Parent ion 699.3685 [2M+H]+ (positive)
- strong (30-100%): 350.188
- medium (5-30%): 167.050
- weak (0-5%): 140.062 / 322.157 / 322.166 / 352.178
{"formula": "C18H24FN3O3", "smiles": "CCOc1c(F)cccc1C(=O)N1CCC2C(C1)NC(=O)N2C(C)C", "instrument": "Bruker timsTOF Pro 2", "collision_energy": "40 eV", "ccs": "254.6"}
